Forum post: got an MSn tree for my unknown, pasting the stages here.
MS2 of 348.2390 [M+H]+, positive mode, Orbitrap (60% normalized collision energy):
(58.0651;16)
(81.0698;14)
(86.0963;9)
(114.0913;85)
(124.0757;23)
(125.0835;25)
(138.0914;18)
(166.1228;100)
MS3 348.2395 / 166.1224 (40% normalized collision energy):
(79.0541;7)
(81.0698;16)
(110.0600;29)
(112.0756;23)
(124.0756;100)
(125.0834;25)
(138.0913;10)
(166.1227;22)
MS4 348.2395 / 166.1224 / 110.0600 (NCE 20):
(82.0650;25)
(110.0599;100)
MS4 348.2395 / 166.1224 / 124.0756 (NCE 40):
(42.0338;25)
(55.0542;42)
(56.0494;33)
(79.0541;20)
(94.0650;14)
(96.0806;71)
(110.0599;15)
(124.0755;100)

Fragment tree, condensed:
C18H30N5O2+, minus C8H14N4O gives C10H16NO+, minus C4H8 gives C6H8NO+
C18H30N5O2+, minus C8H14N4O gives C10H16NO+, minus C3H6 gives C7H10NO+
Based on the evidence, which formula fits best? C18H29N5O2. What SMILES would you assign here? CN(CCN1CCOCC1)C(=O)C1CCC(Nc2cnccn2)CC1.
